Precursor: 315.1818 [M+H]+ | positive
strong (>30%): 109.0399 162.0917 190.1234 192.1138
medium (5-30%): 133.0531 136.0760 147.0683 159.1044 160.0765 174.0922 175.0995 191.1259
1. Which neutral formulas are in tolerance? C17H22N4O2 (+0.8 ppm), C10H19FN10O (+5.7 ppm), C10H27FN6S2 (+7.2 ppm); 30 CHNOPSFCl formulas within 10 ppm
2. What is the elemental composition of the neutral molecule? C17H22N4O2
3. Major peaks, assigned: 190.1234 C12H16NO+; 162.0917 C10H12NO+; 109.0399 C5H5N2O+
4. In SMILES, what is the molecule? COc1ccccc1N1CCCC(NC(=O)c2cnn(C)c2)C1
5. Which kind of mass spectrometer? Bruker timsTOF Pro 2
6. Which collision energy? 40 eV
7. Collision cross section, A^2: 175.6
